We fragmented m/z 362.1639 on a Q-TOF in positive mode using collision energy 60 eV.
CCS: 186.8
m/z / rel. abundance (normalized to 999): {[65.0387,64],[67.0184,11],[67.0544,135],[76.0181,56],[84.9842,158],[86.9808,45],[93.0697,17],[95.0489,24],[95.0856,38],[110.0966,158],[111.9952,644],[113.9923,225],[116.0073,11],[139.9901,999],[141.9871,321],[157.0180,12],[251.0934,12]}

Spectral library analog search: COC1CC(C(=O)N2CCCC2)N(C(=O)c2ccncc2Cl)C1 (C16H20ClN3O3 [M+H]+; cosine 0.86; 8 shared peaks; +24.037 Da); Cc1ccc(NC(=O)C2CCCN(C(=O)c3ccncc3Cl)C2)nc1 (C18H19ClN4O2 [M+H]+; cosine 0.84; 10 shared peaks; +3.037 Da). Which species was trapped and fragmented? [M+H]+. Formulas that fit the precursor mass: C19H24ClN3O2 (+2.5 ppm), C25H19N3 (-3.5 ppm), C17H20FN5O3 (+4.4 ppm), C14H26F3NO4S (+8.7 ppm), C12H23N7O4S (+9.4 ppm); 68 CHNOPSFCl formulas within 10 ppm. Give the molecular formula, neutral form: C19H24ClN3O2. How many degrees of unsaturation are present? 9. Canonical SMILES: O=C(NC1CCCCCN(C(=O)c2ccncc2Cl)C1)C1CC12CC2.
